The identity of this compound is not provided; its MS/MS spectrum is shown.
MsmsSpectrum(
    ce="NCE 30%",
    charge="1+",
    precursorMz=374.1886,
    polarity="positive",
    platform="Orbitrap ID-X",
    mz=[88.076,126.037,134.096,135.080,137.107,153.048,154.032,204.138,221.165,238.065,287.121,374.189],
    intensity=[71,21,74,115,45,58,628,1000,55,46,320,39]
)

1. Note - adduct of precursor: [M+H]+
2. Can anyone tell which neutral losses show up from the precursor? C4H9NO (morpholine) to 287.121
3. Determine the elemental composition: C20H27N3O2S
4. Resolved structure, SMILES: CCc1csc(CC(=O)NC(CN2CCOCC2)c2ccc(C)cc2)n1
